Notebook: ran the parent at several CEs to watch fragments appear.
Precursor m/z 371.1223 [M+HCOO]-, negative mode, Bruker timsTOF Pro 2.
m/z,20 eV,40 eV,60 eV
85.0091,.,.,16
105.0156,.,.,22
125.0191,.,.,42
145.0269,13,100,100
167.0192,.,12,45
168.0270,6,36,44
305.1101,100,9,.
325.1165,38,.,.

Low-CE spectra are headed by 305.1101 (C16H15F2N2O2-); high-CE spectra are headed by 145.0269 (C7H4F3-).
1. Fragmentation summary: 325.1165 C16H16F3N2O2-; 305.1101 C16H15F2N2O2-; 168.0270 C8H4F2NO-; 167.0192 C8H3F2NO-; 145.0269 C7H4F3-; 125.0191 C7H3F2-
2. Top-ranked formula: C16H17F3N2O2
3. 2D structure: c1c(F)c(F)cc(F)c1CC(=O)NC1CCC(=O)NC1C1CC1
